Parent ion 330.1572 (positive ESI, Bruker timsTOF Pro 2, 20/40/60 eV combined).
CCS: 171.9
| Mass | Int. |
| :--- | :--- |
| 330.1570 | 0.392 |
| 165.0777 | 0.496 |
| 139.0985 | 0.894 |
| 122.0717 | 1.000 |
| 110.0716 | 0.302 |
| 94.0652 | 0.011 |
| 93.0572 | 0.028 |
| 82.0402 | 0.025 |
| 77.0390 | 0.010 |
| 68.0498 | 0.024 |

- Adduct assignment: [M+H]+
- Can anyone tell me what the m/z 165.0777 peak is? C7H9N4O+
- So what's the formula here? C16H19N5O3
- Anyone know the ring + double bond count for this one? 10
- Predicted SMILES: O=C(NCc1nnc2n1CCC2)NCC1COc2ccccc2O1
- Name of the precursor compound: 1-[(2,3-dihydro-1,4-benzodioxin-2-yl)methyl]-3-({5H,6H,7H-pyrrolo[2,1-c][1,2,4]triazol-3-yl}methyl)urea
